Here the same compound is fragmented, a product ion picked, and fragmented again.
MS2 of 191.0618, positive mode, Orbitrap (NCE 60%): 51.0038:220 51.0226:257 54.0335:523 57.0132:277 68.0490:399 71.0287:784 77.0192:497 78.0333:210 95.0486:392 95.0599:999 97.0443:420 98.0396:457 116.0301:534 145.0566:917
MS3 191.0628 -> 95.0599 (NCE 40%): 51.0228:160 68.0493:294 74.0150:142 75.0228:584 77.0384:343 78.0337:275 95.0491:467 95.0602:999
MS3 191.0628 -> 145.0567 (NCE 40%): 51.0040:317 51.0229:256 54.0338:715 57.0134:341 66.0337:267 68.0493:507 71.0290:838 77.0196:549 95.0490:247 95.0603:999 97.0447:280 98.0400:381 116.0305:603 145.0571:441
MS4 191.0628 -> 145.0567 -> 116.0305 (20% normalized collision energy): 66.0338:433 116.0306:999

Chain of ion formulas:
C7H9F2N2O2+ -(C2H2F2O2)-> C5H7N2+
C7H9F2N2O2+ -(CH2O2)-> C6H7F2N2+ -(CH3N)-> C5H4F2N+
Adduct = [M+H]+
Formula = C7H8F2N2O2
Smiles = C(C(=O)O)n1nc(C(F)F)cc1C
